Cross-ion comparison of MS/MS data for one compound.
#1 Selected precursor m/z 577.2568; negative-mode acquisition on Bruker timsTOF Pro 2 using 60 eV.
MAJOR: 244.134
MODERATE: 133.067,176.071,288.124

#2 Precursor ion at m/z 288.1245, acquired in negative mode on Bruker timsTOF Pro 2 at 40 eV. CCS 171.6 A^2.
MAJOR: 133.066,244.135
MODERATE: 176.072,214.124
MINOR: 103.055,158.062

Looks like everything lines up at 289.1320 from 577.2568 as [2M-H]-; 289.1318 from 288.1245 as [M-H]- neutral.
{"formula": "C16H19NO4", "fragments": "from the [M-H]- precursor, 244.135 C15H18NO2-; 214.124 C14H16NO-; 176.072 C10H10NO2-; 158.062 C10H8NO-; 133.066 C9H9O-", "smiles": "O=C(O)C1CCCN(C(=O)c2ccc3c(c2)CCOC3)C1"}
